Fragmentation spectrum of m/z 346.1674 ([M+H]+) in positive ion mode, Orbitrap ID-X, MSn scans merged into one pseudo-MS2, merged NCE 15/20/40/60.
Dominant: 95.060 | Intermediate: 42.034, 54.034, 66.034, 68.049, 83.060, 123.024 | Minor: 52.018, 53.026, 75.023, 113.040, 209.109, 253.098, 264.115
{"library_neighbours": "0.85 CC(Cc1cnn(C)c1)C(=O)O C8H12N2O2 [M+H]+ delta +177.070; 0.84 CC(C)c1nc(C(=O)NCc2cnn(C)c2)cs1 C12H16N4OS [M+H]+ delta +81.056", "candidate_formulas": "C17H20FN5O2 (+0.1 ppm), C18H24N3O2P (-1.4 ppm), C16H24FNO6 (+3.9 ppm), C9H27N7O3S2 (-4.5 ppm), C15H25FN3O3P (-4.7 ppm); 25 CHNOPSFCl formulas within 5 ppm", "formula": "C17H20FN5O2", "precursor_ion": "C17H21FN5O2+", "smiles": "Cc1[nH]ncc1CNC(=O)N1CCN(C(=O)c2cccc(F)c2)CC1"}
